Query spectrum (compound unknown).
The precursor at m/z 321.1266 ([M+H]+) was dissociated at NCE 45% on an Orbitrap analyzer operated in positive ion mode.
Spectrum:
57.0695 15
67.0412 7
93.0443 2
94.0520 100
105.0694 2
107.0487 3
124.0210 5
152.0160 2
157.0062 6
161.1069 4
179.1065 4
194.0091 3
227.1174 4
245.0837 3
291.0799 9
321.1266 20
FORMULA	C16H20N2O3S
SMILES	N(c1cccnc1)S(=O)(=O)c1cc(C(C)(C)C)ccc1OC
